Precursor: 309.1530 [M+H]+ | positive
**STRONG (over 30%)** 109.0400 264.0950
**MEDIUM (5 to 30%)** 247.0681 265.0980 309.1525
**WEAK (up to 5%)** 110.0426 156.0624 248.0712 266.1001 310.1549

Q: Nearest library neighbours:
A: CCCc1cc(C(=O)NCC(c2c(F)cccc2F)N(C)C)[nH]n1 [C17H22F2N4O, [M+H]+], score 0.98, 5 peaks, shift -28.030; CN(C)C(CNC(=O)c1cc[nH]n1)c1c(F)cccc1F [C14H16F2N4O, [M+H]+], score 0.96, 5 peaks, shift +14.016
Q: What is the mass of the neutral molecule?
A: 308.1449
Q: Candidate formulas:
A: C14H25FO4S (-0.1 ppm), C10H24N6OS2 (+1.4 ppm), C15H18F2N4O (+2.8 ppm); 27 CHNOPSFCl formulas within 10 ppm
Q: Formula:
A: C15H18F2N4O
Q: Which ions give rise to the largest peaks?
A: 264.0950 C13H12F2N3O+; 247.0681 C13H9F2N2O+; 109.0400 C5H5N2O+
Q: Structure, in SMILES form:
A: Cc1cc(C(=O)NCC(c2c(F)cccc2F)N(C)C)[nH]n1
Q: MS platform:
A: Bruker timsTOF Pro 2
Q: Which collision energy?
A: 20 eV
Q: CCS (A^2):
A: 167.3
